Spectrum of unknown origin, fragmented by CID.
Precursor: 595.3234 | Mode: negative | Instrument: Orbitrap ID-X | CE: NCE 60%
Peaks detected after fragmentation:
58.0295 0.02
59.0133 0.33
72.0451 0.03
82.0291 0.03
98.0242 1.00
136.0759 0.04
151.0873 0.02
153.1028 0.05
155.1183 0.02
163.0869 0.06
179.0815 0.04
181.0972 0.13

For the [M+Cl]- case the neutral comes to 595.3234 - 34.9694 = 560.3540 Da.
Taking C25H48N6O8 from the 91 candidates at 5 ppm (+1.1 ppm error, RDBE 5).
Major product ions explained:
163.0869 C9H11N2O-, loss of C16H37ClN4O7
153.1028 C8H13N2O-, loss of C17H35ClN4O7
98.0242 C4H4NO2-, loss of C21H44ClN5O6
59.0133 C2H3O2-, loss of C23H45ClN6O6
The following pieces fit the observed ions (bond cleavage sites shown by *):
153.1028 *CCC(=O)N(*)CCCCCN
Biosynthetic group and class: Fatty acids > Fatty amides > N-acyl amines
Structure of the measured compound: deferoxamine, C25H48N6O8, CC(=O)N(O)CCCCCNC(=O)CCC(=O)N(O)CCCCCNC(=O)CCC(=O)N(O)CCCCCN.
